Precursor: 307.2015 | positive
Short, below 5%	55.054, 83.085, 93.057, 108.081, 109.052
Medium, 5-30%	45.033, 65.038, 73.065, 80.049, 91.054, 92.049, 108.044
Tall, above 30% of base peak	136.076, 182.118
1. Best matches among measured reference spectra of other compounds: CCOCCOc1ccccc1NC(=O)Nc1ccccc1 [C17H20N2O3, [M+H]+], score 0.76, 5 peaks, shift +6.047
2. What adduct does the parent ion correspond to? [M+H]+
3. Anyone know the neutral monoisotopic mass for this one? 306.1943
4. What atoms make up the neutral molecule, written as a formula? C17H26N2O3
5. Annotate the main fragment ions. 182.118 C10H16NO2+, 136.076 C8H10NO+, 108.044 C6H6NO+, 92.049 C6H6N+, 80.049 C5H6N+, 73.065 C4H9O+, 65.038 C5H5+, 45.033 C2H5O+
6. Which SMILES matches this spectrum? CCOCCOc1ccccc1NC(=O)NC1CCCCC1
7. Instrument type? Orbitrap ID-X, MSn scans merged into one pseudo-MS2
8. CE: stepped or merged NCE 15/20/40/60
